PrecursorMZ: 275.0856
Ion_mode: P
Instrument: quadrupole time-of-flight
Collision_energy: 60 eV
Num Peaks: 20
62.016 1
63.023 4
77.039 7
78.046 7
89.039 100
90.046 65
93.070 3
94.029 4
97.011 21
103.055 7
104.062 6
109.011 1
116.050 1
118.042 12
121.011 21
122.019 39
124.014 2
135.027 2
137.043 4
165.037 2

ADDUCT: [M+H]+
FORMULA: C14H14N2O2S
SMILES: CSCc1cccc(C(=O)Nc2ncccc2O)c1
